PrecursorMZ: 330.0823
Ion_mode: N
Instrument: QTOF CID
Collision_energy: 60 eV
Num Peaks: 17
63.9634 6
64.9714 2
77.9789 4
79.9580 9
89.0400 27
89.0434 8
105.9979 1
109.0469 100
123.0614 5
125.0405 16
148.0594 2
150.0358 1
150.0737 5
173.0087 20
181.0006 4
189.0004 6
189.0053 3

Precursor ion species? [M-H]-
Molecular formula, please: C14H18FNO5S
Q: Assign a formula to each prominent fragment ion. 173.0087 C7H6FO2S-; 109.0469 C7H6F-; 89.0400 C7H5-; 79.9580 O3S-; 63.9634 O2S-
Can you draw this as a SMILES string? Cc1ccc(S(=O)(=O)N2CC(C)(C)OCC2C(=O)O)cc1F
